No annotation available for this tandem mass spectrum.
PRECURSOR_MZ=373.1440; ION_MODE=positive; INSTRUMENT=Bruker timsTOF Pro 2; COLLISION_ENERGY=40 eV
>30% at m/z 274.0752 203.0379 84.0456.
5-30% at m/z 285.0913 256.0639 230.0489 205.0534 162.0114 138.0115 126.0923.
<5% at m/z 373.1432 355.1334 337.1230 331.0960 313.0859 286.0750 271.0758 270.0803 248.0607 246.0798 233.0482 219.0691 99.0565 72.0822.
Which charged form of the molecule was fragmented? [M+H]+
What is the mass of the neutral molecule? 372.1353
Ion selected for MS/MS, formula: C19H22ClN4O2+
Which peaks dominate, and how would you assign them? 274.0752 C14H13ClN3O+, 203.0379 C11H8ClN2+, 84.0456 C4H6NO+
Give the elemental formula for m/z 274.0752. C14H13ClN3O+
Neutral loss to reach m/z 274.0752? C5H9NO
Composition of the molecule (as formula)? C19H21ClN4O2
How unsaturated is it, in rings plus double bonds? 11
Identify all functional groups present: amide; lactam; benzene ring; pyrimidine; aryl chloride
Output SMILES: N(C(=O)c1cc(C)nc(-c2ccc(Cl)cc2)n1)C1CCN(C(C)C)C1=O
